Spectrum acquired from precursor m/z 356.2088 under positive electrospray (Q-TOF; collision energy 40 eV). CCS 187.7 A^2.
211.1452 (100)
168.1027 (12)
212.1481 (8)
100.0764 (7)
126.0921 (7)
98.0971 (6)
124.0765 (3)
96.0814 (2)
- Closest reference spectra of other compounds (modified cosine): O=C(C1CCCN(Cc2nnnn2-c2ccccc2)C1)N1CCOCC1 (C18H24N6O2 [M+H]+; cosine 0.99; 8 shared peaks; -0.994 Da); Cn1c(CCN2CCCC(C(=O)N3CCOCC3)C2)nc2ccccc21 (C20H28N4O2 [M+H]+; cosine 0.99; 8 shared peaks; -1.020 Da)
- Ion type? [M+H]+
- what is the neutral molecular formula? C19H25N5O2
- Main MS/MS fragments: 211.1452 C11H19N2O2+; 168.1027 C9H14NO2+; 100.0764 C5H10NO+
- Hallmark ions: 100.0764 = methylene-morpholinium
- Substructures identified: amide, tertiary amine, benzene ring, piperidine, morpholine
- Which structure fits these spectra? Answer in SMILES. O=C(C1CCCN(Cc2ncnn2-c2ccccc2)C1)N1CCOCC1
